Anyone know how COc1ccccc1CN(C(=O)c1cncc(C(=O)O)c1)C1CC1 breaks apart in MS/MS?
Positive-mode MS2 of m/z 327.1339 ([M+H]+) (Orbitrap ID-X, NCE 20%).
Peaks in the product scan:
mass/charge	rel. int.	assignment
121.064	0.51	C8H9O+
164.070	0.05	C9H10NO2+
173.057	0.04
176.107	0.41	C11H14NO+
207.076	1.00	C10H11N2O3+
258.076	0.04
327.134	0.32	C18H19N2O4+
